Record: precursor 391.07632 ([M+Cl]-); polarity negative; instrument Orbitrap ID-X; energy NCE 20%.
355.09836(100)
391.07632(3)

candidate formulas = C11H19F2N4O5P (+2.3 ppm), C17H22Cl2N2O2 (+3.0 ppm), C18H22F2OS2 (-3.1 ppm); 53 CHNOPSFCl formulas within 5 ppm
formula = C17H22Cl2N2O2
smiles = CC(C)(C)C(=O)N1CCC(C(=O)Nc2ccc(Cl)c(Cl)c2)CC1
